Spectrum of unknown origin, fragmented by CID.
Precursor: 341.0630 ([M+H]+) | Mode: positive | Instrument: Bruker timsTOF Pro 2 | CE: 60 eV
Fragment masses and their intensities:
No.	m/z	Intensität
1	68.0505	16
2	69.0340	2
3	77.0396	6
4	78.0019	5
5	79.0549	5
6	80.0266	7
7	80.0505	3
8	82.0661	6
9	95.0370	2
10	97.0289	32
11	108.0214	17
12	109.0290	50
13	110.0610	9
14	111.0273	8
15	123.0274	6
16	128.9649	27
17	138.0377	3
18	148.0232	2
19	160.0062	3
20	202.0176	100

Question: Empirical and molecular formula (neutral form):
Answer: C14H16N2O4S2
Question: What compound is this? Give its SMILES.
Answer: CNS(=O)(=O)c1cc(C(=O)N2CCc3sccc3C2)c(C)o1
